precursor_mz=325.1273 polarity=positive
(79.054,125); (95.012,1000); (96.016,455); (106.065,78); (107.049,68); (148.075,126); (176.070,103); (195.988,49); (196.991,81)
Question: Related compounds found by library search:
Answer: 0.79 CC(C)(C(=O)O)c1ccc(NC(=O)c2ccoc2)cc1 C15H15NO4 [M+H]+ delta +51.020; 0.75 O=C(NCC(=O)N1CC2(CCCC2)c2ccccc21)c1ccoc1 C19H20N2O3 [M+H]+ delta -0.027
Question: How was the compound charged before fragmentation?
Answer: [M+Na]+
Question: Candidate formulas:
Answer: C7H20ClFN8O2 (-0.3 ppm), C14H26Cl2F2 (+0.4 ppm), C15H18N4O3 (+0.6 ppm), C10H21F3N4OS (-2.4 ppm), C13H23N2O4P (-4.8 ppm); 17 CHNOPSFCl formulas within 5 ppm
Question: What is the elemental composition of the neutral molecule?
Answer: C15H18N4O3
Question: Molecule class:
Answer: Carboxylic acids and derivatives / Carboxylic acid derivatives
Question: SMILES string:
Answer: O=C(NCc1noc(C2CCCC2)n1)c1coc(C2CC2)n1
Question: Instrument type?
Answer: Orbitrap ID-X
Question: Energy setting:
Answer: NCE 60%
